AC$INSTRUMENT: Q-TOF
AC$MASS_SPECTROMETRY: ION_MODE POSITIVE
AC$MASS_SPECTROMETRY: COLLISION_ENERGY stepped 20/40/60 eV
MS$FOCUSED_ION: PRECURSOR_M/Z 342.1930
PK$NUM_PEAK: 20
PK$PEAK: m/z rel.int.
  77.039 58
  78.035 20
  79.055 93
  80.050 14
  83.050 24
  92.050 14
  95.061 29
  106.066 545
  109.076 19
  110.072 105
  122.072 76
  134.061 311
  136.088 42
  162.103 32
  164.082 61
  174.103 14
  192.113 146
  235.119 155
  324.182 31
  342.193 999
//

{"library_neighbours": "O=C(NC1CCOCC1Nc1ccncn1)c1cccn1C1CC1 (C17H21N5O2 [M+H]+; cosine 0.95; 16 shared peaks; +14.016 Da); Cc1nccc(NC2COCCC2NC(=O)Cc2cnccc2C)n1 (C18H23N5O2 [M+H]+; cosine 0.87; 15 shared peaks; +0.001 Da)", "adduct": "[M+H]+", "candidate_formulas": "C13H26F3N5S (-1.1 ppm), C18H23N5O2 (+1.6 ppm), C10H28ClN9S (-5.8 ppm), C13H29FN3O4P (-6.6 ppm), C14H29ClFN3O3 (-7.1 ppm); 32 CHNOPSFCl formulas within 10 ppm", "formula": "C18H23N5O2", "precursor_ion": "C18H24N5O2+", "fragments": "235.119 C11H15N4O2+, 134.061 C8H8NO+, 106.066 C7H8N+", "smiles": "Cc1nccc(NC2COCCC2NC(=O)c2cccn2C2CC2)n1", "name": "1-cyclopropyl-N-[(3S,4S)-3-[(2-methylpyrimidin-4-yl)amino]oxan-4-yl]-1H-pyrrole-2-carboxamide"}
